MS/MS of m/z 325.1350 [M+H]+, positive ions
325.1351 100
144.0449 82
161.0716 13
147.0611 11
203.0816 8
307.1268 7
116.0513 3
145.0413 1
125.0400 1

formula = C19H17FN2O2
precursor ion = C19H18FN2O2+
smiles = c1ccc(CC#N)cc1C(=O)N1CC(O)CC1c1cccc(F)c1
instrument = Bruker timsTOF Pro 2
collision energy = 20 eV
ccs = 171.8
